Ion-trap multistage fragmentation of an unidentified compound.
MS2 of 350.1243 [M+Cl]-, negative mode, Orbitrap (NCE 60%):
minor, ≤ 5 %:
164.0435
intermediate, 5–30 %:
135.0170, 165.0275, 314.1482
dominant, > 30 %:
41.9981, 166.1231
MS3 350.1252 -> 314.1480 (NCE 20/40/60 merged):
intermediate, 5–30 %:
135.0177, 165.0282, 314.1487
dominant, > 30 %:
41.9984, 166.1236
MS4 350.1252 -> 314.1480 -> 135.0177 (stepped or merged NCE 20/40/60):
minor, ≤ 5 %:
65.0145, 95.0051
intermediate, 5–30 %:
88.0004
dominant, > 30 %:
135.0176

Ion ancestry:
C15H20ClF3N3O- -(ClH)-> C15H19F3N3O- -(C11H17NO)-> C4H2F3N2-
Deduce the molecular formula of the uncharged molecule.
C15H20F3N3O
Assigned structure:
[nH]1c(C(F)(F)F)cnc1CNC(=O)C1CC1C1CCCCC1
